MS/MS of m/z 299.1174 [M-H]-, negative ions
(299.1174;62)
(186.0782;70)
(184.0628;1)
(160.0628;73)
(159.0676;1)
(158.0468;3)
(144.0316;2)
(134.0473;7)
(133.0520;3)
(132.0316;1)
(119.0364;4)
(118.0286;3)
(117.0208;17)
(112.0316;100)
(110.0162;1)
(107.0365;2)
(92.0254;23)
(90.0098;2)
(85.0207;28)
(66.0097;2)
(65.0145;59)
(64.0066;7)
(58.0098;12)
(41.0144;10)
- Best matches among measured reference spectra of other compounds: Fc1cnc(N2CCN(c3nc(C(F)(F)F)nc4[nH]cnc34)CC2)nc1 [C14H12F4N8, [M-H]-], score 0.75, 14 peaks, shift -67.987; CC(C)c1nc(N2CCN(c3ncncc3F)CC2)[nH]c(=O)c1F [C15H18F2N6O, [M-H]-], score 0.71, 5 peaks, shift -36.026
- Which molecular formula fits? C13H13FN8
- Label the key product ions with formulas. 186.0782 C9H8N5-; 160.0628 C7H6N5-; 134.0473 C5H4N5-; 119.0364 C5H3N4-; 117.0208 C5HN4-; 112.0316 C4H3FN3-; 92.0254 C4H2N3-
- Are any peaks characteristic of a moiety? 134.0473 = deprotonated adenine
- How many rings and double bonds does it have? 11
- Please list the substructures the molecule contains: piperazine, imidazole, pyrimidine, aryl fluoride
- Predicted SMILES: Fc1cnc(N2CCN(c3ncnc4nc[nH]c34)CC2)nc1
- Instrument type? Orbitrap ID-X, MSn scans merged into one pseudo-MS2
- Which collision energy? stepped or merged NCE 20/40/45/60
